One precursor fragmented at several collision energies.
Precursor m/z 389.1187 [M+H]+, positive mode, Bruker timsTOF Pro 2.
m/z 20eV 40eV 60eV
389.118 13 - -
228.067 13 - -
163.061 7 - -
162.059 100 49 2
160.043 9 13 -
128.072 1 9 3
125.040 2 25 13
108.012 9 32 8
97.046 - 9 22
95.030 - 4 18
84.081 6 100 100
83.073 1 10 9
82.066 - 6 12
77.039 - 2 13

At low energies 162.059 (C6H12NO2S+) dominates the spectrum; 84.081 (C5H10N+) does so at high energies.
Annotate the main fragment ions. 228.067 C10H11FNO4+, 162.059 C6H12NO2S+, 125.040 C7H6FO+, 108.012 C2H6NO2S+, 97.046 C6H6F+, 95.030 C6H4F+, 84.081 C5H10N+, 83.073 C5H9N+. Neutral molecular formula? C16H21FN2O6S. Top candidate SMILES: CS(=O)(=O)N1CCC(N(CC(=O)O)C(=O)COc2ccccc2F)CC1.
